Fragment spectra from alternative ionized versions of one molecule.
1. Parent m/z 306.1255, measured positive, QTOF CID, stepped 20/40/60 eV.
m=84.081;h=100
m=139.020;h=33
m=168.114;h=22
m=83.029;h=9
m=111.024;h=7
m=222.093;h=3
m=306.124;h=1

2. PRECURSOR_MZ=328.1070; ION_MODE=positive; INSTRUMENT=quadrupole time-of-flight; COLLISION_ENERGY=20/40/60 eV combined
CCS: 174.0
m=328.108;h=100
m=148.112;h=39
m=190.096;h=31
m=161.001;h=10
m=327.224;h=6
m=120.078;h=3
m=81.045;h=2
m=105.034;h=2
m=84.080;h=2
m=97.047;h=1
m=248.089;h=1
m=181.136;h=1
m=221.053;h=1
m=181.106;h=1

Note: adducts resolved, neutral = 305.1182 from 306.1255 as [M+H]+; 305.1178 from 328.1070 as [M+Na]+.
formula: C15H16FN3O3
fragments: from the [M+H]+ precursor, 139.020 C7H4FO2+, 111.024 C6H4FO+, 84.081 C5H10N+, 83.029 C5H4F+
smiles: Cc1noc(C2CCCCN2C(=O)c2cc(F)ccc2O)n1
